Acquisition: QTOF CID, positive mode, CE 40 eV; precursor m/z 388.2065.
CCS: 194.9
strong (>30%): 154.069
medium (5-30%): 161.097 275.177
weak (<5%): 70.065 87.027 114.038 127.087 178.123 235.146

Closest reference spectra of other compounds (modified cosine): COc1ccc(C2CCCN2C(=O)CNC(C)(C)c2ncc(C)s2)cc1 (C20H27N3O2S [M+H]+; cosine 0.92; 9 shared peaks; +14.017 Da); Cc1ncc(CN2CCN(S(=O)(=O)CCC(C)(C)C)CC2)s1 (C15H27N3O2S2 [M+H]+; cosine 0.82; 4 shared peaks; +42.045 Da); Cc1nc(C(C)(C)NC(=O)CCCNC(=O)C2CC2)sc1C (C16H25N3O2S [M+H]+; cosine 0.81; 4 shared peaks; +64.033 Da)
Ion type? [M+H]+
Possible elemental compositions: C11H30N7O6P (-0.8 ppm), C19H23F2N7 (+2.4 ppm), C21H29N3O2S (+3.0 ppm), C15H29ClF3N5O (-5.3 ppm); 70 CHNOPSFCl formulas within 10 ppm
What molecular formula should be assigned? C21H29N3O2S
Which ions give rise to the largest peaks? 275.177 C16H23N2O2+, 161.097 C11H13O+, 154.069 C8H12NS+
Structural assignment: CC(C)(NCC(=O)N1CCCC1c1ccc(OC)cc1)c1nc(C)c(C)s1
